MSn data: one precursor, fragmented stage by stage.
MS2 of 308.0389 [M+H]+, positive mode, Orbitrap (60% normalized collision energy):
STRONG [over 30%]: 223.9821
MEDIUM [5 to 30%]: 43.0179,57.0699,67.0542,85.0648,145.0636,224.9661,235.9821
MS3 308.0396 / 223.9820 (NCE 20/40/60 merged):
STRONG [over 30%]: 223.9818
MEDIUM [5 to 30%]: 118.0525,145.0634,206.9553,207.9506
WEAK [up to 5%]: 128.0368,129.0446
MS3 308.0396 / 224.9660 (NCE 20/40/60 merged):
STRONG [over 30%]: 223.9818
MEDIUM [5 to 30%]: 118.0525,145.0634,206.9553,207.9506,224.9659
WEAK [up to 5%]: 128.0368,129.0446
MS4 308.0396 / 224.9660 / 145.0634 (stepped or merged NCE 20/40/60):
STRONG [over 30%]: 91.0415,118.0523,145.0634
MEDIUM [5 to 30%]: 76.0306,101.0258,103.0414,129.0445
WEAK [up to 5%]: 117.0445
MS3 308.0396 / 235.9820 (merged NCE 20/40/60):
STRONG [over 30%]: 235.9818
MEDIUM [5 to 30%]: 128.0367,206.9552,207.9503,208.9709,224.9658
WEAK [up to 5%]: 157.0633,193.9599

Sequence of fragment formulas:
C13H15BrN3O+, minus C5H8O gives C8H7BrN3+
C13H15BrN3O+, minus C4H8O gives C9H7BrN3+
- Chemical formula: C13H14BrN3O
- Can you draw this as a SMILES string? Brc1ccc2nc(NCC3CCCO3)ncc2c1
